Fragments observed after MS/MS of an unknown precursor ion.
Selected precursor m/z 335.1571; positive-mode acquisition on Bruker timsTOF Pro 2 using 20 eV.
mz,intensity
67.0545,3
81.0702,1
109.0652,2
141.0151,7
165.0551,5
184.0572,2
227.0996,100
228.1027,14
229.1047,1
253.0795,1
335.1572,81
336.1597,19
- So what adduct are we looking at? [M+H]+
- Anyone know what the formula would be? C18H20F2N2O2
- Give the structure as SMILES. O=C(CC1C=CCC1)N1CCN(C(=O)c2ccc(F)cc2F)CC1
